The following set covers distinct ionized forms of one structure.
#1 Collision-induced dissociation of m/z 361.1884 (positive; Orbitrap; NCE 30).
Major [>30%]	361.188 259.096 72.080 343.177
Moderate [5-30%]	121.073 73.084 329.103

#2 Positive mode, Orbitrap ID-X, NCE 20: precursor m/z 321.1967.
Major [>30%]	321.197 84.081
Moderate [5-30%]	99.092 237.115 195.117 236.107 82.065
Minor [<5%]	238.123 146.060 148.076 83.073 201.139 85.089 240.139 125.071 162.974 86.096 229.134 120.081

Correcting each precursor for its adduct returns 338.1992 from 361.1884 as [M+Na]+; 338.2000 from 321.1967 as [M+H-H2O]+.
{"formula": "C21H26N2O2", "fragments": "from the [M+H-H2O]+ precursor, 237.115 C16H15NO+, 236.107 C16H14NO+, 195.117 C15H15+, 99.092 C5H11N2+, 84.081 C5H10N+", "smiles": "Cc1cccc(C(O)(C(=O)NN2CCCCC2)c2cccc(C)c2)c1"}
